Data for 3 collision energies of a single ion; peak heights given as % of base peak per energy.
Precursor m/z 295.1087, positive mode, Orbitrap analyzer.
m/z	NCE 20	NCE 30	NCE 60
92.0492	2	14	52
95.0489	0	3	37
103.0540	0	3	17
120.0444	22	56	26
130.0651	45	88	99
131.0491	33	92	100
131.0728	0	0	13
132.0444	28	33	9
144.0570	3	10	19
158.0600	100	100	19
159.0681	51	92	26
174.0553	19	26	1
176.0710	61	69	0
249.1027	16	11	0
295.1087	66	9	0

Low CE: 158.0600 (C10H8NO+) most intense. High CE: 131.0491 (C9H7O+) most intense.
Q: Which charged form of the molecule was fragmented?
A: [M+H]+
Q: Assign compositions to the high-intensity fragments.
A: 249.1027 C16H13N2O+, 176.0710 C10H10NO2+, 174.0553 C10H8NO2+, 159.0681 C10H9NO+, 158.0600 C10H8NO+, 144.0570 C10H8O+, 132.0444 C8H6NO+, 131.0728 C9H9N+
Q: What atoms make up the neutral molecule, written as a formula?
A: C17H14N2O3
Q: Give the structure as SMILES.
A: O=C(Nc1ccccc1)C12CC1C(=NO)c1ccccc1O2
Q: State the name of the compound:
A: PHCCC
